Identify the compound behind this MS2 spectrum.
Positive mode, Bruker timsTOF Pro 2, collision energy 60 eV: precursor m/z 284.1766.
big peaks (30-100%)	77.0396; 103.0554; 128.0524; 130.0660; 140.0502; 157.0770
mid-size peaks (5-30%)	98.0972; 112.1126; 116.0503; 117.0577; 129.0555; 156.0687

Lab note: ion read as [M+H]+, so M = 284.1766 - 1.0073 = 283.1693 Da.
14 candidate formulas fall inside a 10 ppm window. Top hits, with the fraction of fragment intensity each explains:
C17H21N3O +3.0 ppm, 84%
C7H19F2N9O +4.5 ppm, 65%
C10H18FN9 +8.5 ppm, 63%
Most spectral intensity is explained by C17H21N3O; it sits at +3.0 ppm with RDBE 9.
Given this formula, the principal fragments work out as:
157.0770 C10H9N2+, loss of C7H13NO
140.0502 C10H6N+, loss of C7H16N2O
112.1126 C7H14N+, loss of C10H8N2O
98.0972 C6H12N+, loss of C11H10N2O
77.0396 C6H5+, loss of C11H17N3O; phenyl
Identification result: 1-(4-methylpiperidin-1-yl)-2-(3-phenyl-1H-pyrazol-1-yl)ethan-1-one (C17H21N3O) with SMILES CC1CCN(C(=O)Cn2ccc(-c3ccccc3)n2)CC1.
